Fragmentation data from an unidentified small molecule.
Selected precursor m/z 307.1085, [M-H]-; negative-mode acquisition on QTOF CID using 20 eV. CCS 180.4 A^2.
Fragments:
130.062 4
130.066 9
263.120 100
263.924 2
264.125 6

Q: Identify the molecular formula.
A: C18H16N2O3
Q: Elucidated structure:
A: O=C(O)Cc1cccc(NC(=O)Cc2c[nH]c3ccccc23)c1
